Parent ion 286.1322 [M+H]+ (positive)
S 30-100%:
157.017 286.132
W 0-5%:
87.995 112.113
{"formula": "C13H20ClN3O2", "smiles": "OCC1(C)CCN(C(=O)c2nn(C)c(C)c2Cl)CC1", "instrument": "Bruker timsTOF Pro 2", "collision_energy": "20/40/60 eV combined", "ccs": "164.1"}
